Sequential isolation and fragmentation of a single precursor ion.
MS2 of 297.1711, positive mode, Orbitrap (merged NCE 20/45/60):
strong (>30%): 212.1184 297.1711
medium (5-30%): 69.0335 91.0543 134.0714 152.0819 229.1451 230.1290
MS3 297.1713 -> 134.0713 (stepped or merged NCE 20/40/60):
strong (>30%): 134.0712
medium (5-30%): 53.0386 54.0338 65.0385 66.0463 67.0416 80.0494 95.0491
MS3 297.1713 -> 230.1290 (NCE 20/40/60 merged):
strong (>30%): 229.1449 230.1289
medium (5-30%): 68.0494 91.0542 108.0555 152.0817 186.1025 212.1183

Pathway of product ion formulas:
C17H21N4O+ -(C10H13NO)-> C7H8N3+
{"adduct": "[M+H]+", "formula": "C17H20N4O", "smiles": "O=C(NC1CCc2nnc(Cc3ccccc3)n2C1)C1CC1"}
